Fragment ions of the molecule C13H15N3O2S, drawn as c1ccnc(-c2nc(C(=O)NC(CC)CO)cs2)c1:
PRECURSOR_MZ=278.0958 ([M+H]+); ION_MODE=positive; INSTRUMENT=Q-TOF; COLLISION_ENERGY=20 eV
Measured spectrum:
{"mz": [189.013, 207.023, 278.097, 260.086, 188.029, 206.039],
 "intensity": [100, 44, 35, 34, 18, 12],
 "annotation": ["C9H5N2OS+", "", "C13H16N3O2S+", "C13H14N3OS+", "C9H6N3S+", "C9H8N3OS+"]}
